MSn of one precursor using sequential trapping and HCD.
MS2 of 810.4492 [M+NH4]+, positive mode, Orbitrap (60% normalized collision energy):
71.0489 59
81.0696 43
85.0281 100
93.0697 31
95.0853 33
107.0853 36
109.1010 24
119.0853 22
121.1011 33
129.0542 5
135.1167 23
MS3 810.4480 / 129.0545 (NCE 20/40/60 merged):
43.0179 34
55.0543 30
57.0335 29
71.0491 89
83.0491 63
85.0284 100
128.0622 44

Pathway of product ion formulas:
C38H68NO17+, minus C32H59NO14 gives C6H9O3+
Based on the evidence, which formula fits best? C38H64O17. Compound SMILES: CC1OC(OC2C(CO)OC(OC3CCC4(C)C5CCC(C)(C(CO)OC6OC(CO)C(O)C(O)C6O)CC5=CCC4C3(C)C)C(O)C2O)C(O)C(O)C1O.
